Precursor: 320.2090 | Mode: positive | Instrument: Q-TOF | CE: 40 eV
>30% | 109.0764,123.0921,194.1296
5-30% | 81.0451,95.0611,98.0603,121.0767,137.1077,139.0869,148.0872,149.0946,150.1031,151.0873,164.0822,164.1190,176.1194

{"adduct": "[M+H]+", "formula": "C16H25N5O2", "smiles": "C1(c2cnn(CC)c2)CN(Cc2nc(CC(C)C)no2)CCO1", "name": "2-(1-ethyl-1H-pyrazol-4-yl)-4-{[3-(2-methylpropyl)-1,2,4-oxadiazol-5-yl]methyl}morpholine"}
